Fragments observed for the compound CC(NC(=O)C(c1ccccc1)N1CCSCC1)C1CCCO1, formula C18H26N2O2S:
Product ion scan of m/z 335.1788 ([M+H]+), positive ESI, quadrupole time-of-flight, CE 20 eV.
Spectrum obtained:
**Large, 30-100%** 192.085 [C11H14NS+], 335.179 [C18H27N2O2S+]
**Medium, 5-30%** 114.092 [C6H12NO+], 204.139 [C13H18NO+], 232.133 [C14H18NO2+]
**Small, 0-5%** 194.081
Ion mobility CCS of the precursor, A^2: 182.1
